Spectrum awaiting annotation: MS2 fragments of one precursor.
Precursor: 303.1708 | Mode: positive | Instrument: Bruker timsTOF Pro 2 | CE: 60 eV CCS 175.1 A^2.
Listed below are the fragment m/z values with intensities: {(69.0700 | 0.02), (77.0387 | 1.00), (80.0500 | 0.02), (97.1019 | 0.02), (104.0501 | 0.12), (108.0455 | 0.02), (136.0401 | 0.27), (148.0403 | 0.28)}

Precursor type [M+H]+; M(neutral) = 303.1708 - 1.0073 = 302.1635 Da.
Accurate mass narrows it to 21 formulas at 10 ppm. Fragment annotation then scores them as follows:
C17H22N2O3 +1.6 ppm, 99%
C11H23N6O2P +5.0 ppm, 84%
C15H19FN6 -6.6 ppm, 67%
C10H19FN8O2 +6.7 ppm, 82%
Best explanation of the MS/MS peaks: C17H22N2O3 (+1.6 ppm, RDBE 8).
Top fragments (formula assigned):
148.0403 C8H6NO2+, loss of C9H17NO
136.0401 C7H6NO2+, loss of C10H17NO
104.0501 C7H6N+, loss of C10H17NO3
77.0387 C6H5+, loss of C11H18N2O3; phenyl
Which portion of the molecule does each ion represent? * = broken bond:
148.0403 *Cn1c(=O)oc2ccccc21
136.0401 *n1c(=O)oc2ccccc21
We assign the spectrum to N-(2-methylcyclohexyl)-3-(2-oxo-2,3-dihydro-1,3-benzoxazol-3-yl)propanamide, formula C17H22N2O3, SMILES CC1CCCCC1NC(=O)CCn1c(=O)oc2ccccc21.
